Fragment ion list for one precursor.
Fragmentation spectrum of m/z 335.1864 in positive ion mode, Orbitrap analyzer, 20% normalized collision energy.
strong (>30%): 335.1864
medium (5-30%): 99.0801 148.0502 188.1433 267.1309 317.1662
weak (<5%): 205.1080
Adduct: [M+H]+
Fragments: 205.1080 C10H13N4O+; 188.1433 C13H18N+; 148.0502 C7H6N3O+
Formula: C20H22N4O
Rdbe: 12
Smiles: CCCN(C(=O)c1ccc2nncn2c1)C1CCc2ccccc2C1
